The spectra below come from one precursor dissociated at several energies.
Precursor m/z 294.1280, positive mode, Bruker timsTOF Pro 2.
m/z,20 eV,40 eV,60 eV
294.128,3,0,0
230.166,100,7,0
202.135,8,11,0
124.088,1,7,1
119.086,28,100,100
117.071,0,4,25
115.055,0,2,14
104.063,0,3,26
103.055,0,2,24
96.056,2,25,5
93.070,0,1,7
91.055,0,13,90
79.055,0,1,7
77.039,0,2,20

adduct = [M+H]+
fragments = 119.086 C9H11+; 117.071 C9H9+; 104.063 C8H8+; 103.055 C8H7+; 96.056 C4H6N3+; 91.055 C7H7+; 77.039 C6H5+
formula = C14H19N3O2S
smiles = CCn1c(C)nnc1S(=O)(=O)Cc1cc(C)ccc1C
